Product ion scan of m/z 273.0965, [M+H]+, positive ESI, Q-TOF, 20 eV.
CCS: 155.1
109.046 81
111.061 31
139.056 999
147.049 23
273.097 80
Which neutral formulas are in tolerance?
C11H11F3N4O (+2.7 ppm), C8H13ClN8O (-3.2 ppm), C13H20O2S2 (-4.6 ppm), C16H16O2S (+7.8 ppm); 32 CHNOPSFCl formulas within 10 ppm
Chemical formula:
C11H11F3N4O
Exercise: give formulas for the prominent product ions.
139.056 C8H8FO+
Functional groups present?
methoxy, benzene ring, aryl fluoride
Which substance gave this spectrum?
5-(difluoromethyl)-N-[(5-fluoro-2-methoxyphenyl)methyl]-4H-1,2,4-triazol-3-amine
Output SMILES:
COc1ccc(F)cc1CNc1nnc(C(F)F)[nH]1
